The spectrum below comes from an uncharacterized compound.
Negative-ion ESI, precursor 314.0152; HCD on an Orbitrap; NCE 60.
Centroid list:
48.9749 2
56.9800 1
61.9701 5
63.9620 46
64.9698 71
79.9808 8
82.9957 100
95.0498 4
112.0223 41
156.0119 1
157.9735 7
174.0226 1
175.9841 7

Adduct [M-H]- -> M = 314.0152 + 1.0073 = 315.0225 Da
Within 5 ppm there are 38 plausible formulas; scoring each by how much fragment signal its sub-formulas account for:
C7H14ClN5O3S2 -0.6 ppm, 100%
C12H13NO5S2 -3.3 ppm, 100%
C10H7F2N5O3S -4.1 ppm, 98%
C10H12F3NO3S2 +4.5 ppm, 100%
Rather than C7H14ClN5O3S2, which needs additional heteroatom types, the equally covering C12H13NO5S2 is selected (-3.3 ppm, RDBE 7).
Observed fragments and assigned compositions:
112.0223 C5H6NS-, loss of C7H6O5S
82.9957 C4H3S-, loss of C8H9NO5S
79.9808 H2NO2S-, loss of C12H10O3S
64.9698 HO2S-, loss of C12H11NO3S
63.9620 O2S-, loss of C12H12NO3S
Which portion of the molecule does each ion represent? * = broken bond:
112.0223 *NCc1ccsc1
82.9957 *c1ccsc1
79.9808 *NS(*)(=O)=O
Everything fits Cc1oc(C)c(S(=O)(=O)NCc2ccsc2)c1C(=O)O, a C12H13NO5S2 molecule.
A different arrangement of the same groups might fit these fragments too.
